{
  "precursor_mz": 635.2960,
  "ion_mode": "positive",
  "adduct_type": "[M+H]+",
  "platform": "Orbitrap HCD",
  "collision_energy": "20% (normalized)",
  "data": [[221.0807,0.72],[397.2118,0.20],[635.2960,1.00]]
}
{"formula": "C35H42N2O9", "fragments": "397.2118 C23H29N2O4+, 221.0807 C12H13O4+", "rdbe": "16", "np_class": "Alkaloids; Tryptophan alkaloids", "smiles": "COC(=O)C1C2CC3c4[nH]c5cc(OC)ccc5c4CCN3CC2CC(OC(=O)C=Cc2cc(OC)c(OC)c(OC)c2)C1OC", "name": "rescinnamine", "main_family": "Apocynaceae"}
